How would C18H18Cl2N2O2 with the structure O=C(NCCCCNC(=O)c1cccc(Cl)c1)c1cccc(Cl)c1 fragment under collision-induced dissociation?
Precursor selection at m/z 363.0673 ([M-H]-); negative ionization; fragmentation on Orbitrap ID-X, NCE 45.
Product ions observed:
big peaks [>30%]:
41.9980 [CNO-] 154.0057
mid-size peaks [5-30%]:
208.0524
small peaks [<5%]:
111.0003 [C6H4Cl-]
